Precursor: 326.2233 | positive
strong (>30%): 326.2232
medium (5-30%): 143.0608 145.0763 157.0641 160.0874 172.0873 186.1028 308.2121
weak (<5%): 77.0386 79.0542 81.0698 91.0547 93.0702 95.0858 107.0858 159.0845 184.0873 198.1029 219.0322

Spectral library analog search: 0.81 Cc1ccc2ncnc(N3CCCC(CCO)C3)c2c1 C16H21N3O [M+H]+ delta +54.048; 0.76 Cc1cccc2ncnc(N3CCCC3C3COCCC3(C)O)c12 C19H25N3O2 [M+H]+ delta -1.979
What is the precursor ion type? [M+H]+
Monoisotopic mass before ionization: 325.2154
Give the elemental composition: C20H27N3O
Which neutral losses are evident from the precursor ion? H2O (water) to 308.2121
Ring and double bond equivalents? 9
Which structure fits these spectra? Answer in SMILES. c12cc(C)ccc1ncnc2N1CCCC1C1CC(C)CCC1O
MS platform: Bruker timsTOF Pro 2
CE: stepped 20/40/60 eV
CCS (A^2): 183.3
